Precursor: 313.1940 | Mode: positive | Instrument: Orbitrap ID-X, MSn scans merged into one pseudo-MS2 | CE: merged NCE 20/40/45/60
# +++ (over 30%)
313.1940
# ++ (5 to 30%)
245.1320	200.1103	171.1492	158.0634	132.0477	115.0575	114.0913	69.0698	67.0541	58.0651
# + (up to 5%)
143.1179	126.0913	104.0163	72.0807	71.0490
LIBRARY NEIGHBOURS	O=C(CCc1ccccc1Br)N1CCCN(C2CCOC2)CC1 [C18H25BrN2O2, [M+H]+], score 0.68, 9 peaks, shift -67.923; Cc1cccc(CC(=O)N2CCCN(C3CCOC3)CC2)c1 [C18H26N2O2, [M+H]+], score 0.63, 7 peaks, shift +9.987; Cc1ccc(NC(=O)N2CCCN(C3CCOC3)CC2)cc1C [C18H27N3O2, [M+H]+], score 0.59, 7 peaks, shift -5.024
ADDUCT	[M+H]+
NEUTRAL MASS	312.1871
FORMULA	C16H28N2O2S
GROUPS	amide; tertiary amine; thioether
SMILES	C1CN(C2CCOC2)CCCN1C(=O)CSC1CCCC1
